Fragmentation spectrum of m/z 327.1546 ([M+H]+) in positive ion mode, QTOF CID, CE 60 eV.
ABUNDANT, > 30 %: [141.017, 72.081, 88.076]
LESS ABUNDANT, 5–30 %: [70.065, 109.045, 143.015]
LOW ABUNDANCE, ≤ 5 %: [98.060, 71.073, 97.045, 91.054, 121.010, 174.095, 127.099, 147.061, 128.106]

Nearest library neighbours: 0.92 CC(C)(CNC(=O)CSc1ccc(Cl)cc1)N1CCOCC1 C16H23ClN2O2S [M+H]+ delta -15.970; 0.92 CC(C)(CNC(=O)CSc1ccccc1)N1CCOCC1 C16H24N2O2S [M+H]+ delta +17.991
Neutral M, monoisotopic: 326.1464
Which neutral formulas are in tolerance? C15H22N2O6 (-1.4 ppm), C9H23N6O5P (+1.7 ppm), C16H23FN2O2S (+2.7 ppm), C13H21F3N2O4 (+6.1 ppm); 44 CHNOPSFCl formulas within 10 ppm
Composition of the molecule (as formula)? C16H23FN2O2S
Can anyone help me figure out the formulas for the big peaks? 141.017 C7H6FS+, 109.045 C7H6F+, 98.060 C5H8NO+, 88.076 C4H10NO+, 72.081 C4H10N+, 71.073 C4H9N+, 70.065 C4H8N+
Proposed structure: CC(C)(CNC(=O)CSc1ccc(F)cc1)N1CCOCC1
